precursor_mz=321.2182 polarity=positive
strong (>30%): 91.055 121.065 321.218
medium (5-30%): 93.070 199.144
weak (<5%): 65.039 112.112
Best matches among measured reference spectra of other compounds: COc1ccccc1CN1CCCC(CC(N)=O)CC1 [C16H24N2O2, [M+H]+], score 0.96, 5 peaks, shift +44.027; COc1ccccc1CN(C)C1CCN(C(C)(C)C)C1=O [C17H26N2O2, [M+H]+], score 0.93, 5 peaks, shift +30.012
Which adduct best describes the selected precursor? [M+H]+
Neutral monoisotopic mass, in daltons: 320.2100
Which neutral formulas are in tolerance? C15H29FN2O4 (-0.7 ppm), C18H28N2O3 (+2.9 ppm), C16H25FN6 (-4.8 ppm), C13H29ClN6O (+5.6 ppm), C12H29N6O2P (+6.1 ppm); 15 CHNOPSFCl formulas within 10 ppm
MolecularFormula: C18H28N2O3
Precursor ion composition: C18H29N2O3+
Deduced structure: COc1ccccc1CN(CCO)C1CCCN(C(C)C)C1=O
Instrument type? Bruker timsTOF Pro 2
Energy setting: stepped 20/40/60 eV
Collision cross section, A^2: 173.8
